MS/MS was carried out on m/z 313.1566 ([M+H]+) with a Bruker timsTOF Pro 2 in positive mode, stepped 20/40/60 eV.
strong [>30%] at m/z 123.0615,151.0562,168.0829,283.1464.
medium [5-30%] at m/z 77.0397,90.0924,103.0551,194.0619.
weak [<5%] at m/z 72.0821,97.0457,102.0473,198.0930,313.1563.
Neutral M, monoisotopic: 312.1485
Report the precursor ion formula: C15H22FN2O4+
Fragment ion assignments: 283.1464 C14H20FN2O3+; 168.0829 C9H11FNO+; 151.0562 C9H8FO+; 123.0615 C8H8F+; 90.0924 C4H12NO+
Give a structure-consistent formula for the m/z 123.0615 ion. C8H8F+
What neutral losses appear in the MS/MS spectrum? CH2O (formaldehyde) to 283.1464
Elemental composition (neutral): C15H21FN2O4
What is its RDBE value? 6
What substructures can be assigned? alcohol; urea; benzene ring; aryl fluoride
Identify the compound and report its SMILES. CC(CO)CNC(=O)NCCc1cc(F)cc2c1OCOC2
